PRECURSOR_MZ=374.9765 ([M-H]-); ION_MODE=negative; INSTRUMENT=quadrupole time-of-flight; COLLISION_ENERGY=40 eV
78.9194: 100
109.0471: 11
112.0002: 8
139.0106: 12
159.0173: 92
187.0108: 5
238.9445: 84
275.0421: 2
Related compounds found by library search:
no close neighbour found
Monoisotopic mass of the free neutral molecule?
375.9834
Elemental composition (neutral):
C14H9BrF4N2O
Can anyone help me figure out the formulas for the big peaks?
159.0173 C6H2F3N2-; 139.0106 C6HF2N2-; 78.9194 Br-
Indicative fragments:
78.9194 = bromide
Proposed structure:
O=C(Cc1ccccc1F)Nc1ncc(C(F)(F)F)cc1Br
